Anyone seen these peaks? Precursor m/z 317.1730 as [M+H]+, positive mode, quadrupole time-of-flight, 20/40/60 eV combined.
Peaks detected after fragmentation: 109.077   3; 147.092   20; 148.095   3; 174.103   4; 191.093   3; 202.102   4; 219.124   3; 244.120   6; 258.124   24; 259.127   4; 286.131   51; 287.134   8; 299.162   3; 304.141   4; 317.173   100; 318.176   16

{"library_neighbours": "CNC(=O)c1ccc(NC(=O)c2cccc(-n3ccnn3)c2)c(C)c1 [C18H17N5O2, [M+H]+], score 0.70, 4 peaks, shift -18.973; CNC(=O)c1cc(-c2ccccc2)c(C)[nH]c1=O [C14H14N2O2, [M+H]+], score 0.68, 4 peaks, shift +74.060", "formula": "C15H20N6O2", "smiles": "CCc1nc(C2CCCN(c3ccc(C(=O)NC)nn3)C2)no1"}
